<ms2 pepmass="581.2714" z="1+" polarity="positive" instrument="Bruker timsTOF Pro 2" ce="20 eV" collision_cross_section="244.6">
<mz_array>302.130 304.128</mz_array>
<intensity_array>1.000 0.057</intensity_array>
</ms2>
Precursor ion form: [2M+Na]+. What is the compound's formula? C14H21N3OS.
